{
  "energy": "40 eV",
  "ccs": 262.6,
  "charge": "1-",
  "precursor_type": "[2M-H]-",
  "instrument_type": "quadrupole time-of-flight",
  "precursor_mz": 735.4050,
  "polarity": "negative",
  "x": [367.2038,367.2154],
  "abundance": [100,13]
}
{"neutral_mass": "368.2073", "formula": "C18H24N8O"}
